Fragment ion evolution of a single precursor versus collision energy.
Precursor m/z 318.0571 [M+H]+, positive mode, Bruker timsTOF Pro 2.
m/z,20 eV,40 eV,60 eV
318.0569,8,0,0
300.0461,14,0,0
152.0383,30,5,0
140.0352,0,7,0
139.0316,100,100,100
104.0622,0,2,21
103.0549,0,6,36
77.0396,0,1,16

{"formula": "C13H16ClNO4S", "smiles": "Cc1ccc(CC(=O)NC2CS(=O)(=O)CC2O)c(Cl)c1"}
